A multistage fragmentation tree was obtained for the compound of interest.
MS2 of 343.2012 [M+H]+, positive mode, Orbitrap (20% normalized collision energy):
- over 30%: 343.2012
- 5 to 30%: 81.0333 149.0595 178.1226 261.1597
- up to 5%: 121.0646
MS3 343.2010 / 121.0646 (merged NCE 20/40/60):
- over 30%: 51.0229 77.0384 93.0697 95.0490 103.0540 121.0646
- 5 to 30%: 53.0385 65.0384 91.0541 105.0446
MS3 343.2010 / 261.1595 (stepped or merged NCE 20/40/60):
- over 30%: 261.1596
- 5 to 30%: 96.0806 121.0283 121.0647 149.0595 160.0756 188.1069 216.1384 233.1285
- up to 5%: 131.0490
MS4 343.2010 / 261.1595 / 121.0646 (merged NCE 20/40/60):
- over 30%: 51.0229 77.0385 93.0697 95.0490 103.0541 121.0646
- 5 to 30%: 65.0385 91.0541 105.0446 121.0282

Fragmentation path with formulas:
C20H27N2O3+, minus C12H18N2O2 gives C8H9O+
C20H27N2O3+, minus C5H6O gives C15H21N2O2+, minus C7H12N2O gives C8H9O+
From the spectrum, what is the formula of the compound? C20H26N2O3. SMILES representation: CCOc1ccccc1C(=O)NCC1CCN(Cc2ccco2)CC1.
